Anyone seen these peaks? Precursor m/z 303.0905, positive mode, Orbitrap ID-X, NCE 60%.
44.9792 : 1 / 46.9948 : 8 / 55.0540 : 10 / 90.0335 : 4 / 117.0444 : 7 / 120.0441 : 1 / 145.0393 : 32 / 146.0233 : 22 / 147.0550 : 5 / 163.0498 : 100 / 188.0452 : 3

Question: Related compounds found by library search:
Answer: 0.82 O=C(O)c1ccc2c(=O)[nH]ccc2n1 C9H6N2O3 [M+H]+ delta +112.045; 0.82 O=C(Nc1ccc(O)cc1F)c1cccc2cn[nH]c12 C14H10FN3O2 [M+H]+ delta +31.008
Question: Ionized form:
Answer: [M+H]+
Question: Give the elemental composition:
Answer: C14H14N4O2S
Question: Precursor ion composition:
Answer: C14H15N4O2S+
Question: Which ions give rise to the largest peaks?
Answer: 55.0540 C4H7+; 46.9948 CH3S+
Question: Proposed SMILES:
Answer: S(CCCC)c1nc(=O)c2nc3ccccc3c(=O)n2[nH]1
